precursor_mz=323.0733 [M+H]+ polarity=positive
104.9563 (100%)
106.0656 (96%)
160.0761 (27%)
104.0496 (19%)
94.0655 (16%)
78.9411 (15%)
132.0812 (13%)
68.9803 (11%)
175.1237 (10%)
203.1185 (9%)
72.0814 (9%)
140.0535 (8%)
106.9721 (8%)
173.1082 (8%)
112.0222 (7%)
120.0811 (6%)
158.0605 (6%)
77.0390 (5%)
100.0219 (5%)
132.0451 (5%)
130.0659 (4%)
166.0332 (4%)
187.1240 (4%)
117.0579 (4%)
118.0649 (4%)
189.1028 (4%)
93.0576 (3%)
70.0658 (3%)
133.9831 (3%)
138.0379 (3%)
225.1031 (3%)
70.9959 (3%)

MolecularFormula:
C14H15ClN4OS
Structural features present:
lactam, tertiary amine, benzene ring, aryl chloride
SMILES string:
C(c1nnsc1Cl)N(C)C1CCN(c2ccccc2)C1=O
Which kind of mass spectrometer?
Bruker timsTOF Pro 2
CE:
40 eV
CCS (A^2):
171.1
